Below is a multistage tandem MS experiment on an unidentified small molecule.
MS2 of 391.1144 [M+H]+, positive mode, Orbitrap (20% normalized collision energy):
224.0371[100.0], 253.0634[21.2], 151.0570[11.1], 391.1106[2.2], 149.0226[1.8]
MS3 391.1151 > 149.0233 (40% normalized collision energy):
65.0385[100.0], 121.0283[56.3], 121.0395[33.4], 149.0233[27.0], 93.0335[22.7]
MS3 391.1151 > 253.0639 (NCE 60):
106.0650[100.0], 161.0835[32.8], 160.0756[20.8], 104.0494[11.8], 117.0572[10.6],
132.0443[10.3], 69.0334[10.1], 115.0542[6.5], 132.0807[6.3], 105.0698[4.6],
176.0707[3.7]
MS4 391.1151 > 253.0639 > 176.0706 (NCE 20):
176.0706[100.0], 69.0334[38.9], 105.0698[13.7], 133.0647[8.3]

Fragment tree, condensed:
C19H23N2O3S2+ -(C8H10S)-> C11H13N2O3S+
formula	C19H22N2O3S2
name	4-(2-oxopyrrolidin-1-yl)-N-(4,5,6,7-tetrahydro-1-benzothiophen-3-ylmethyl)benzenesulfonamide
smiles	C1CCCc2scc(CNS(=O)(=O)c3ccc(N4CCCC4=O)cc3)c21
